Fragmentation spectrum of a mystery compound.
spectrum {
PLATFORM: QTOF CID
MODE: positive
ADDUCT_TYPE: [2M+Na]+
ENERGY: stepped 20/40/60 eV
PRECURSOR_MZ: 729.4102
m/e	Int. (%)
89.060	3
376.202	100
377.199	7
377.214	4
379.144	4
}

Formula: C21H27N3O2
Smiles: COc1cnccc1C(C)NC(=O)N1CCCC1c1c(C)cccc1C
